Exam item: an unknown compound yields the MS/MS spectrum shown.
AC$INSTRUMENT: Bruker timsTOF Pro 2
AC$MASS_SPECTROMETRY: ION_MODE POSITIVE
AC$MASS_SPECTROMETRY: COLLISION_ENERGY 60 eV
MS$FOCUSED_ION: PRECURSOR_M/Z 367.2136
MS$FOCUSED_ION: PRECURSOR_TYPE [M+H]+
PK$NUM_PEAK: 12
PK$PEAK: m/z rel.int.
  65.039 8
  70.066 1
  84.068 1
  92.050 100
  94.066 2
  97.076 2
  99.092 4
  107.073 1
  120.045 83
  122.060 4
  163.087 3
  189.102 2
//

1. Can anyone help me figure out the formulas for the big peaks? 122.060 C7H8NO+; 120.045 C7H6NO+; 99.092 C5H11N2+; 92.050 C6H6N+; 65.039 C5H5+
2. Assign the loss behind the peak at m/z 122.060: C14H19N3O
3. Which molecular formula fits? C21H26N4O2
4. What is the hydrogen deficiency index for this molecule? 11
5. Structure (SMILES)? Cc1ccc(C(=O)N2CCN(CC(=O)Nc3c(C)cccc3C)CC2)cn1
